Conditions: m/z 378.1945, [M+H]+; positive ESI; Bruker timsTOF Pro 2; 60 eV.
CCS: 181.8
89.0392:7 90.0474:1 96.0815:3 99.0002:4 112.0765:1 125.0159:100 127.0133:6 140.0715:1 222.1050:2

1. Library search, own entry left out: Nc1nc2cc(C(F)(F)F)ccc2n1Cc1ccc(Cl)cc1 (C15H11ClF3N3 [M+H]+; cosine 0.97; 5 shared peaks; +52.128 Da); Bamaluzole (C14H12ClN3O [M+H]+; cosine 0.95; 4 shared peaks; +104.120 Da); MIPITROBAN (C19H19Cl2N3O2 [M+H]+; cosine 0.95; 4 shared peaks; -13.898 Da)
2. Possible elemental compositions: C20H28ClN3O2 (+0.6 ppm), C26H23N3 (-5.2 ppm), C15H28FN5O3S (-6.5 ppm); 57 CHNOPSFCl formulas within 10 ppm
3. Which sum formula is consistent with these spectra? C20H28ClN3O2
4. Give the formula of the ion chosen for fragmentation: C20H29ClN3O2+
5. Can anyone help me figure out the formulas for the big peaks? 125.0159 C7H6Cl+, 89.0392 C7H5+
6. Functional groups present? amide, lactam, tertiary amine, benzene ring, piperidine, aryl chloride
7. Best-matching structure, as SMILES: C1CC(CNC(=O)C2CCN(C)C(=O)C2)CCN1Cc1ccccc1Cl
